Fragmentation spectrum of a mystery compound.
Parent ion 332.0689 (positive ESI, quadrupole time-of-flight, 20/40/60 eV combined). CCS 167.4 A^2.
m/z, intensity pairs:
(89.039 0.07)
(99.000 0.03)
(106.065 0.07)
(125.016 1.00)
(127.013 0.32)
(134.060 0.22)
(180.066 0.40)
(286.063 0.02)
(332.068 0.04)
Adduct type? [M+H]+
Suggest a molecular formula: C17H14ClNO4
Structural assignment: O=C(O)C1CN(C(=O)Cc2ccccc2Cl)c2ccccc2O1
